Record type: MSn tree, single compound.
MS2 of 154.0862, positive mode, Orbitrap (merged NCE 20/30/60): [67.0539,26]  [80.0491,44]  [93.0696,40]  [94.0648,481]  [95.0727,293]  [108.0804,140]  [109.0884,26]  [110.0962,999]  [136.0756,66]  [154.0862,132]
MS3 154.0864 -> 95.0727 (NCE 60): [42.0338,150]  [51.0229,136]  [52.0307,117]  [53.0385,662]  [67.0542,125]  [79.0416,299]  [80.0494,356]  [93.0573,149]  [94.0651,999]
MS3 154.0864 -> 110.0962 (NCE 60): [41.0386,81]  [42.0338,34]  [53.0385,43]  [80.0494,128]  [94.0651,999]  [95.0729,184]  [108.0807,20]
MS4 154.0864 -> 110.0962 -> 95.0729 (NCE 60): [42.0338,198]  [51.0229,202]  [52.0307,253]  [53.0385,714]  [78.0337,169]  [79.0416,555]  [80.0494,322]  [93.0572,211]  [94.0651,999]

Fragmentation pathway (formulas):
C8H12NO2+ -(C2H3O2)-> C6H9N+
C8H12NO2+ -(CO2)-> C7H12N+ -(CH3)-> C6H9N+
adduct: [M+H]+
formula: C8H11NO2
smiles: C(=O)(O)c1cc(C)n(C)c1C
name: 1,2,5-trimethyl-1H-pyrrole-3-carboxylic acid
